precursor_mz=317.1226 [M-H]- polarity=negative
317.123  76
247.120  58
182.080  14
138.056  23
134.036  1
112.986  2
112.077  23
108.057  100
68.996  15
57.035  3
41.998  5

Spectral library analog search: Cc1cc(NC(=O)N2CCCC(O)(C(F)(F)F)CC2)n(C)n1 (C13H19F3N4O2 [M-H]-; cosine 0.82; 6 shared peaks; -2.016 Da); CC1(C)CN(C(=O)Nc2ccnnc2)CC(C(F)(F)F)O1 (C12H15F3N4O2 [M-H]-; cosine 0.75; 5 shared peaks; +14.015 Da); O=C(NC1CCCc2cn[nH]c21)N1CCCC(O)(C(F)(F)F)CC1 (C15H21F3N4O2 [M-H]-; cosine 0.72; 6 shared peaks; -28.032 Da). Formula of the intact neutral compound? C13H17F3N4O2. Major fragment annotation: 247.120 C12H15N4O2-; 112.077 C6H10NO-; 108.057 C5H6N3-. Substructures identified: alcohol, urea, pyrimidine, trifluoromethyl. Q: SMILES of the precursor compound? C1CN(C(=O)Nc2ccnc(C)n2)CCCC1(O)C(F)(F)F. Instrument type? Orbitrap ID-X. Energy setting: 20% (normalized).
